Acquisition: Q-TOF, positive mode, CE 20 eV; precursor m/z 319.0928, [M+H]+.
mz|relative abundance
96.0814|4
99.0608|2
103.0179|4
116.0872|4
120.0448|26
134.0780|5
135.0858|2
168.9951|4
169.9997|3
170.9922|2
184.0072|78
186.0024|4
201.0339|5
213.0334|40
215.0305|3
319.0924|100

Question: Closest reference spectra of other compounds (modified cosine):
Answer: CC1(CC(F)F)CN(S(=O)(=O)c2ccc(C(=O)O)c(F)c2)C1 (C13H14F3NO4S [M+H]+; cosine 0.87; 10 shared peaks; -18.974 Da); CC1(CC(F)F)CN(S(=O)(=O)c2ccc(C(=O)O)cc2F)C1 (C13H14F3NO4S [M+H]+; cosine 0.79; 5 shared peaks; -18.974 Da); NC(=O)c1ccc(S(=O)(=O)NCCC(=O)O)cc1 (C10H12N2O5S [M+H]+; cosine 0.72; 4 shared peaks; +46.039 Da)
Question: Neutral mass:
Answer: 318.0850
Question: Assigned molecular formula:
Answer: C13H16F2N2O3S
Question: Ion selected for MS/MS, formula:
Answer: C13H17F2N2O3S+
Question: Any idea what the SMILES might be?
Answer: CC1(CC(F)F)CN(S(=O)(=O)c2ccc(C(N)=O)cc2)C1
Question: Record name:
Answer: 4-{[3-(2,2-difluoroethyl)-3-methylazetidin-1-yl]sulfonyl}benzamide
